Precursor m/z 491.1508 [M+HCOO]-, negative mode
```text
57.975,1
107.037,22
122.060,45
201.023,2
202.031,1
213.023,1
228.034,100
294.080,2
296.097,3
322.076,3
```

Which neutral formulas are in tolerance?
C23H22N6O2S (+0.2 ppm), C19H24F6O5 (-0.4 ppm), C20H31O7PS (-0.5 ppm), C23H19F5N4 (-0.9 ppm), C18H25F2N4O5P (-1.0 ppm); 122 CHNOPSFCl formulas within 5 ppm
Based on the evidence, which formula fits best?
C23H22N6O2S
Deduced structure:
COc1cccc(NC(=O)C2CCN(c3nc4ccc(-c5cncnc5)nc4s3)CC2)c1
Identify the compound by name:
N-(3-METHOXYPHENYL)-1-[5-(PYRIMIDIN-5-YL)-[1,3]THIAZOLO[5,4-B]PYRIDIN-2-YL]PIPERIDINE-4-CARBOXAMIDE
MS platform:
Orbitrap ID-X
Collision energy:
NCE 60
